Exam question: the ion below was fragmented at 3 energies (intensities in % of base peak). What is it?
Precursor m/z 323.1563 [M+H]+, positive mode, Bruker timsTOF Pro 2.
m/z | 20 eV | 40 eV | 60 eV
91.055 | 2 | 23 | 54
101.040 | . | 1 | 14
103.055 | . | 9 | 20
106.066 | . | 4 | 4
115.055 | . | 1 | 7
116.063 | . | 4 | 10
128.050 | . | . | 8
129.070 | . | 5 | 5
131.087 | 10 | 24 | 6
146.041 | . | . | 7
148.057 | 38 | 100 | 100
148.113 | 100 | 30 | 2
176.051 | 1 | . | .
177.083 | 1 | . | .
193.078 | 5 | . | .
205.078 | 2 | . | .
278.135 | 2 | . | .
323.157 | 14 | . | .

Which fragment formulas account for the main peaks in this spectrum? 148.057 C9H7FN+. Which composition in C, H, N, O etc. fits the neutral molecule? C20H19FN2O. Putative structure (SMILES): c1cc2[nH]cc(CC(=O)NCC3(c4ccccc4)CC3)c2cc1F.
